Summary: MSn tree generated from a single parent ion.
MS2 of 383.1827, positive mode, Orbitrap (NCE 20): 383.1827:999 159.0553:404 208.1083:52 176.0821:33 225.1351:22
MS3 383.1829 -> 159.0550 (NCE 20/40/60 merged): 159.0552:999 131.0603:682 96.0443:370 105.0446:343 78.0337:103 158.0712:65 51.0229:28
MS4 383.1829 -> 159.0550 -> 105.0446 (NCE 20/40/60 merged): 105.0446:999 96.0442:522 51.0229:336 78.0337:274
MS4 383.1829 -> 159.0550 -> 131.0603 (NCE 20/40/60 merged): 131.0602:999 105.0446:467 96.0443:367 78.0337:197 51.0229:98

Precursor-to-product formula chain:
C19H23N6O3+ -(C10H16N4O2)-> C9H7N2O+ -(C3H2O)-> C6H5N2+
C19H23N6O3+ -(C10H16N4O2)-> C9H7N2O+ -(CO)-> C8H7N2+
ADDUCT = [M+H]+
FORMULA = C19H22N6O3
SMILES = Cn1c(N2CCC(NC(=O)Cc3cn4ccccc4n3)C2)cc(=O)n(C)c1=O
